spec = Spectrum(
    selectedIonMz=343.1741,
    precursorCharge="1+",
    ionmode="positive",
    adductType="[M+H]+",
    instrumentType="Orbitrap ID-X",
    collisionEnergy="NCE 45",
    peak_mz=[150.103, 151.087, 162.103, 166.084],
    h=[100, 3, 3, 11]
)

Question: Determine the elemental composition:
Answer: C16H21F3N4O
Question: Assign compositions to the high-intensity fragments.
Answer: 166.084 C7H11F3N+, 150.103 C8H12N3+
Question: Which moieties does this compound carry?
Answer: amide, tertiary amine, piperidine, pyrimidine, trifluoromethyl
Question: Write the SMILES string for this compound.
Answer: Cc1nc(NC(=O)C2CCCN(CC(F)(F)F)C2)cc(C2CC2)n1
